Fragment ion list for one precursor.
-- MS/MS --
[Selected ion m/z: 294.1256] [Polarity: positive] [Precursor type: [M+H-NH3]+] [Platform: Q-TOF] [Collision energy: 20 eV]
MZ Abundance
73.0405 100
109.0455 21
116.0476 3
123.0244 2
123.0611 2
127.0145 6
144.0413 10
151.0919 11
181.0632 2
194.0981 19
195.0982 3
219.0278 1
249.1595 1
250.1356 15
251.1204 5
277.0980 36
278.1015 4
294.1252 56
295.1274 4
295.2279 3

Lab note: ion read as [M+H-NH3]+, so M = 294.1256 + 16.0193 = 310.1449 Da.
At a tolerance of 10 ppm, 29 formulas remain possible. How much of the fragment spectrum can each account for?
C11H20F2N4O4 -1.3 ppm, 85%
C14H19FN4O3 +2.4 ppm, 92%
C8H20FN8O2P +5.8 ppm, 86%
C9H19F5N4O2 +6.6 ppm, 76%
C9H22N6O4S +8.2 ppm, 84%
The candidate C14H19FN4O3 wins on explained fragment intensity; error +2.4 ppm, RDBE 7.
The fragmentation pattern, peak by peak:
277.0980 C14H14FN2O3+, loss of ammonia (H3N)
250.1356 C13H17FN3O+, loss of CO2
194.0981 C11H13FNO+, loss of C3H4N2O2
109.0455 C7H6F+, loss of C7H11N3O3; fluorobenzyl
73.0405 C2H5N2O+, loss of C12H12FNO2
The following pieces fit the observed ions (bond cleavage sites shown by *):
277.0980 *C(=O)C(NC(=O)NCC(C)(C)c1ccccc1F)C(*)=O
194.0981 *C(=O)NCC(C)(C)c1ccccc1F
Candidate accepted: CC(C)(CNC(=O)NC(C(N)=O)C(N)=O)c1ccccc1F, C14H19FN4O3.
Closely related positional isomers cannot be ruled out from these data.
